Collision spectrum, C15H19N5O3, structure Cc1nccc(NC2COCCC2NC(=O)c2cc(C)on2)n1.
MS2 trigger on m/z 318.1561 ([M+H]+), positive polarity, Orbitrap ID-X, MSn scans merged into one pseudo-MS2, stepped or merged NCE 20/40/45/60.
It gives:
STRONG, above 30% of base peak:
110.071 122.071 162.103 192.113 235.119
MEDIUM, 5-30%:
42.034 54.034 69.045 83.049 93.045 174.103 318.156
